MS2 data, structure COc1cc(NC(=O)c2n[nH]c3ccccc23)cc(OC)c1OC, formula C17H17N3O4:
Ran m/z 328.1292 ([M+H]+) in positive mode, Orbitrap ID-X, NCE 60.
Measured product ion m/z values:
Peak m/z|rel_int %|label
81.0332|2|
89.0383|6|C7H5+
90.0335|8|
117.0445|10|C7H5N2+
135.0552|3|
145.0395|77|C8H5N2O+
153.0783|3|C8H11NO2+
163.0502|100|
